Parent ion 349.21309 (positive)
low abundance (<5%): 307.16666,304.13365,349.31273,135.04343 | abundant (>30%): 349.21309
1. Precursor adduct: [M+H]+
2. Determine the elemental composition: C20H24N6
3. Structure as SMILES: CC(C)(C)c1ccc(N2CC3CN(c4ccc(C#N)nc4)CC3C2)nn1
4. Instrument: Orbitrap ID-X
5. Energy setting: NCE 20%
